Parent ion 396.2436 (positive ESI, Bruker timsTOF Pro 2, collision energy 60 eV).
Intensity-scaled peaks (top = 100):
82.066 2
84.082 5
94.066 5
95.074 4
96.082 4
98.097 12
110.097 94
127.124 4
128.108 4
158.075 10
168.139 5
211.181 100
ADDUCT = [M+H]+
FORMULA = C19H33N5O2S
SMILES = CC(C)(C)C(=O)NCC1CCCN(CC(=O)Nc2nnc(C(C)(C)C)s2)C1
